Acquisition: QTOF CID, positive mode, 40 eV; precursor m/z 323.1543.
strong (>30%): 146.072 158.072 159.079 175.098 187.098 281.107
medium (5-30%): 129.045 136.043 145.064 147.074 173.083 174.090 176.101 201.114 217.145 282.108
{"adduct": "[M+H]+", "formula": "C15H22N4O2S", "fragments": "281.107 C12H17N4O2S+; 187.098 C10H11N4+; 175.098 C9H11N4+; 158.072 C9H8N3+; 146.072 C8H8N3+", "rdbe": "7", "smiles": "N(CCS(C)(=O)=O)(Cc1nc(N)c2ccccc2n1)C(C)C"}
